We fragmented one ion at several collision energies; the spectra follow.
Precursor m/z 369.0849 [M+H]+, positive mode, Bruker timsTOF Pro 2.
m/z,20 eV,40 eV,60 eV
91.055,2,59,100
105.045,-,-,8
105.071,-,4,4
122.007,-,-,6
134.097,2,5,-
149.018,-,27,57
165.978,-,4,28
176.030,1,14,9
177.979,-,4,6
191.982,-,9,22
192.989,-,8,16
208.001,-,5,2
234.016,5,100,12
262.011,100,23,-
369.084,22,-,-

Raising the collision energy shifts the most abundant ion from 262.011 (C11H8N3OS2+) to 91.055 (C7H7+).
{"fragments": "262.011 C11H8N3OS2+, 234.016 C10H8N3S2+, 91.055 C7H7+", "formula": "C18H16N4OS2", "smiles": "CC(Sc1nnc2sc3ccccc3n12)C(=O)NCc1ccccc1"}
